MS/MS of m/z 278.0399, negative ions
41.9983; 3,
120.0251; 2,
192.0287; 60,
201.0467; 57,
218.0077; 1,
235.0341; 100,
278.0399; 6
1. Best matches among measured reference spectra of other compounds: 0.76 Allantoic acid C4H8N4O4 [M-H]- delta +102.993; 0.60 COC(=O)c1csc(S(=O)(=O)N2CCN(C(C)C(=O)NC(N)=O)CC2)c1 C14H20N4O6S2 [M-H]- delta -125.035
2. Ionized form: [M-H]-
3. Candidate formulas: C12H10FN3O2S (-2.1 ppm), C7H13F3NO5P (-4.2 ppm), C8H13ClF3NO4 (-4.8 ppm); 21 CHNOPSFCl formulas within 5 ppm
4. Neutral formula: C12H10FN3O2S
5. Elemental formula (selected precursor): C12H9FN3O2S-
6. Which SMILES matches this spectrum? NC(=O)Nc1sc(-c2ccc(F)cc2)cc1C(N)=O
7. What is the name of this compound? TPCA-1
8. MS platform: Orbitrap ID-X
9. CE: merged NCE 15/20/60
